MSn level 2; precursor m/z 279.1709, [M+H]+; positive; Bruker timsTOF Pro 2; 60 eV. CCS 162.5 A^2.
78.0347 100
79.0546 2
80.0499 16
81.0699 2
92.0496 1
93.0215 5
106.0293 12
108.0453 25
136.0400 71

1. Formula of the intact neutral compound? C15H22N2O3
2. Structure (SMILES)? C(C)C(NC(=O)c1cccnc1OC)C1CCOCC1
3. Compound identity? 2-methoxy-N-[1-(oxan-4-yl)propyl]pyridine-3-carboxamide
